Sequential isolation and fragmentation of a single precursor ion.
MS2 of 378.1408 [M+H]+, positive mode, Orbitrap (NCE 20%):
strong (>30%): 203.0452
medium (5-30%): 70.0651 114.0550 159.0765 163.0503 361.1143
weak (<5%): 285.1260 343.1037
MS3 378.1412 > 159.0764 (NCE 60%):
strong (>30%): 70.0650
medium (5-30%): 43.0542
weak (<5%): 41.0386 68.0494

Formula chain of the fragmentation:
C16H20N5O6+ -(C10H9N3O3)-> C6H11N2O3+
formula	C16H19N5O6
smiles	NC(=O)NCCCC(NC(=O)Cn1c(=O)[nH]c2ccccc2c1=O)C(=O)O
